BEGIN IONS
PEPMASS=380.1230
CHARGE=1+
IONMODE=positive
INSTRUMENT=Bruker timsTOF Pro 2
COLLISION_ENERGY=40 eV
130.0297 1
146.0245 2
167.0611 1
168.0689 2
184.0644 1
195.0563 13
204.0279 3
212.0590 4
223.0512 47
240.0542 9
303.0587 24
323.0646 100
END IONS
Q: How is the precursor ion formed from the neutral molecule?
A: [M+H]+
Q: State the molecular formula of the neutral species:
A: C18H16F3N3O3
Q: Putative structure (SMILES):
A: O=C(Nc1ccccc1C(=O)NC1CC1)c1ccnc(OCC(F)(F)F)c1
